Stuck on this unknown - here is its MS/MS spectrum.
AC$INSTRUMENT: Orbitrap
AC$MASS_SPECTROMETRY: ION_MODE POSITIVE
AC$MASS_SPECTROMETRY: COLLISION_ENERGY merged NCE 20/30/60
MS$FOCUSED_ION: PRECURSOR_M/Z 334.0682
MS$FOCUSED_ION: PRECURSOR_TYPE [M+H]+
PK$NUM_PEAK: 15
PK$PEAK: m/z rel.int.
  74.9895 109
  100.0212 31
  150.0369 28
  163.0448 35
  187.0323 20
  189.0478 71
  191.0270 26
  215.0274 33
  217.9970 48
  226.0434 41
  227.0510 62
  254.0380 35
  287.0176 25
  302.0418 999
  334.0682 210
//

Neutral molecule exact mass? 333.0606
Precursor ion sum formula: C15H16N3O2S2+
Base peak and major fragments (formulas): 302.0418 C14H12N3OS2+, 254.0380 C13H8N3OS+, 226.0434 C12H8N3S+
Interpret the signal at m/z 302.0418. C14H12N3OS2+
Which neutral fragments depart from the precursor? CH4O (methanol) to 302.0418
Determine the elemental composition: C15H15N3O2S2
What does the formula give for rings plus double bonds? 10
Functional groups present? ester, methoxy, thioether, benzene ring, pyrazole, thiazole
Can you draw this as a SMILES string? COC(=O)c1c(SC)nn(-c2nc3c(C)cccc3s2)c1C
Identity: methyl 5-methyl-1-(4-methyl-1,3-benzothiazol-2-yl)-3-(methylsulfanyl)-1H-pyrazole-4-carboxylate
